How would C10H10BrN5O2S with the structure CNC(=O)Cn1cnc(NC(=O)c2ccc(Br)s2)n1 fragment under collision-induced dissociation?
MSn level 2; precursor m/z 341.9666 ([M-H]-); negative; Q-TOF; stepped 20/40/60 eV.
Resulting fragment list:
# peak_mz  height
78.920  46
80.981  7
109.016  18
123.031  18
160.906  51
180.052  100
228.907  8
341.967  14
CCS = 168.2
